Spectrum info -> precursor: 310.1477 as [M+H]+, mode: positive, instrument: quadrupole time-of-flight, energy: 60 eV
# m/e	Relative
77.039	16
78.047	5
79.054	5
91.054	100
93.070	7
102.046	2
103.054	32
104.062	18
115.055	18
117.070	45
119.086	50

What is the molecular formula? C16H23NO3S. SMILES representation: CCc1ccccc1CNC(=O)CS(=O)(=O)C1CCCC1.
